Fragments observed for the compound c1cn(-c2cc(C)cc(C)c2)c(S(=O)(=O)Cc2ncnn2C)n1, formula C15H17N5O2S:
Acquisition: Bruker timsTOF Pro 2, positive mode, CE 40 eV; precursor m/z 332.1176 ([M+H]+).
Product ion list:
strong (>30%): 96.0561 [C4H6N3+] 173.1082 [C11H13N2+] 203.0643 [C11H11N2S+]
medium (5-30%): 112.0508 130.0658 131.0735 132.0809 144.0813 145.0886 160.0762 171.0936 172.0996 [C11H12N2+] 176.0443 185.1079 188.0408 [C10H8N2S+] 191.0646 [C10H11N2S+] 212.1189 213.1144 268.1558
weak (<5%): 170.0838 [C11H10N2+]
Ion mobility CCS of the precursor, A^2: 176.1
